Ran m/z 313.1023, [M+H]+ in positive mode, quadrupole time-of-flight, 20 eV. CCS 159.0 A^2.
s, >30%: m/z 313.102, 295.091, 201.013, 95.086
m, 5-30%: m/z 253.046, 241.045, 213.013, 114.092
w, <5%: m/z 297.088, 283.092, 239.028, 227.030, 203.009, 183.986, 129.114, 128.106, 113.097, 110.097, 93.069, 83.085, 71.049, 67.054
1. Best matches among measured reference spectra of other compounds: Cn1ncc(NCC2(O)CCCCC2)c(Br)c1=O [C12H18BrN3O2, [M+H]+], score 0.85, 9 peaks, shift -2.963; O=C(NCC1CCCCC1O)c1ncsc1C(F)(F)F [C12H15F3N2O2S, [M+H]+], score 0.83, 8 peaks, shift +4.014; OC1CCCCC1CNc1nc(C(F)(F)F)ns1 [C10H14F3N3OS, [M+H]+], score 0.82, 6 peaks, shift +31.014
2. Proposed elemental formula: C14H17FN2O3S
3. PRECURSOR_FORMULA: C14H18FN2O3S+
4. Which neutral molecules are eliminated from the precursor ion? H2O (water) to 295.091
5. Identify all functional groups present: alcohol; nitrile; sulfonamide; benzene ring; piperidine; aryl fluoride
6. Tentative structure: C(#N)c1c(F)cccc1S(=O)(=O)N1CC(CO)CCC1C
